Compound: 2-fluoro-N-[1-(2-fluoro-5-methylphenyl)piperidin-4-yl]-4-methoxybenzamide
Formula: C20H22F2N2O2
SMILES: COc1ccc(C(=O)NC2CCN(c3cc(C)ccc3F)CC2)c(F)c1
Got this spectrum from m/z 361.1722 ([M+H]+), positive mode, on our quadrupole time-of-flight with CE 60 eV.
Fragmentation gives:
Major, >30%: 153.0353 [C8H6FO2+]. Moderate, 5-30%: 77.0397, 95.0303, 110.0173, 136.0566, 138.0725. Minor, <5%: 91.0554, 97.0459, 109.0458, 125.0407, 138.0118 [C7H3FO2+], 164.0876, 192.1189.
